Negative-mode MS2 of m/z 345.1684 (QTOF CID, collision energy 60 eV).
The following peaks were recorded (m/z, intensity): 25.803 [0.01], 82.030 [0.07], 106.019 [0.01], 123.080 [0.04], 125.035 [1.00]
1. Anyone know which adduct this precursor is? [M-H]-
2. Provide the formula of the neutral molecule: C16H22N6O3
3. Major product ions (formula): 125.035 C5H5N2O2-, 82.030 C4H4NO-
4. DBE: 9
5. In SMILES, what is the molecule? CC(C)c1nnc2n1CC(NC(=O)Cn1ccc(=O)n(C)c1=O)CC2
